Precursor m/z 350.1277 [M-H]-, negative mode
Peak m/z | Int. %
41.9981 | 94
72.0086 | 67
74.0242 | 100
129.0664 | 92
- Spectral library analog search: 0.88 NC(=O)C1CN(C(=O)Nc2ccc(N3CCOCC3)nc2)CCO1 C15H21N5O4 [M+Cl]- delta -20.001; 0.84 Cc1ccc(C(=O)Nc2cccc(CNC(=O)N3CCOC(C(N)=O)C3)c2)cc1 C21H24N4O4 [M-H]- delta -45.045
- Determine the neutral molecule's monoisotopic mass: 351.1350
- Formulas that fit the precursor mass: C17H22ClN3O3 (0.0 ppm), C16H14FN9 (-1.8 ppm), C13H26ClF3NO2P (+2.3 ppm), C13H20F3N5OS (+2.6 ppm); 30 CHNOPSFCl formulas within 5 ppm
- Top-ranked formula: C17H22ClN3O3
- Annotated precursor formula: C17H21ClN3O3-
- Are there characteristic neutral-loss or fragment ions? 41.9981 = cyanate
- What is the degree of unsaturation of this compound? 8
- Groups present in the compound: amide, urea, benzene ring, morpholine, aryl chloride
- Proposed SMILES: NC(=O)C1CN(C(=O)NCC2(c3ccc(Cl)cc3)CCC2)CCO1
- Which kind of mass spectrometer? Orbitrap ID-X
- Energy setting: NCE 60%
